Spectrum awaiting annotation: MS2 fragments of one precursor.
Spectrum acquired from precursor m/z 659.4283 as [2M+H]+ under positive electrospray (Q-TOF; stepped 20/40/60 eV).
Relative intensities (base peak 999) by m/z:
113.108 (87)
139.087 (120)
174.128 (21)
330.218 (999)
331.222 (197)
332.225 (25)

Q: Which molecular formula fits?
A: C19H27N3O2
Q: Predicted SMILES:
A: c1ccc2c(c1)CCOC2(CC)CNC(=O)N1CC2CCC1CN2
